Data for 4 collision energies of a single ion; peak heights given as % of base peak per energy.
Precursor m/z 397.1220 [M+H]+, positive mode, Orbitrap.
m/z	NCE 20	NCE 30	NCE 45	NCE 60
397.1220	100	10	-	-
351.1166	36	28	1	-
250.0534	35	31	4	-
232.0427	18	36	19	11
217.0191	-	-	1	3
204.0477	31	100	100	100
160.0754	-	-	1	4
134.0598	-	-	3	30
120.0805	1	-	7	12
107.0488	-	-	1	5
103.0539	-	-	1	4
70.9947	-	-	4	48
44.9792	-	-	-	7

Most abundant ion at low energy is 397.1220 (C21H21N2O4S+); at high energy it is 204.0477 (C11H10NOS+).
FRAGMENTS	351.1166 C20H19N2O2S+, 232.0427 C12H10NO2S+, 204.0477 C11H10NOS+, 134.0598 C8H8NO+, 120.0805 C8H10N+
FORMULA	C21H20N2O4S
SMILES	COc1ccccc1-c1nc(CC(=O)NC(Cc2ccccc2)C(=O)O)cs1
